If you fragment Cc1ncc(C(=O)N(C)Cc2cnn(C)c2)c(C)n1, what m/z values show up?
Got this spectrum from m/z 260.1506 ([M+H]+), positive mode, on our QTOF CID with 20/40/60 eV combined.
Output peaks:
# Peak m/z|I
95.0612|100
260.1511|23
135.0558|18
229.1090|15
124.0874|8
178.0981|8
176.0824|8
137.0715|4
94.0296|4
107.0610|4
148.0875|4
96.0451|3
CCS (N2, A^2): 161.4
